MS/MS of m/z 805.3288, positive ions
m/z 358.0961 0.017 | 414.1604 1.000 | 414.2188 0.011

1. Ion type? [2M+Na]+
2. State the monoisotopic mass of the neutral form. 391.1707
3. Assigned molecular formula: C20H23F2N3O3
4. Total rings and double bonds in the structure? 10
5. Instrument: Bruker timsTOF Pro 2
6. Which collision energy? 40 eV
7. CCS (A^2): 278.6
